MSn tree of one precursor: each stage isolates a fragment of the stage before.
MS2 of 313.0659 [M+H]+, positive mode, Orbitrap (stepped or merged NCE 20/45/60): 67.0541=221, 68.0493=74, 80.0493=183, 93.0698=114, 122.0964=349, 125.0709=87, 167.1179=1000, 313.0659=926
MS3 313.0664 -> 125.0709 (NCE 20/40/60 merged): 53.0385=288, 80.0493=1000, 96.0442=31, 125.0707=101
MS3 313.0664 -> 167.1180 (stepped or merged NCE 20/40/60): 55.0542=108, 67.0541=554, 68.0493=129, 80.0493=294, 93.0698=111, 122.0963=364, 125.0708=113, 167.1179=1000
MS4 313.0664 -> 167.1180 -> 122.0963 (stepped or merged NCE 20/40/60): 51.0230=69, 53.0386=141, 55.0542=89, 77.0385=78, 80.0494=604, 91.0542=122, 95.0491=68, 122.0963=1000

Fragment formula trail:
C12H18BrN4O+ -(C6H9BrN2)-> C6H9N2O+
C12H18BrN4O+ -(C3H3BrN2)-> C9H15N2O+ -(CH3NO)-> C8H12N+
Formula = C12H17BrN4O
Smiles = NC(=O)CN1C2CCC1CC(n1cc(Br)cn1)C2
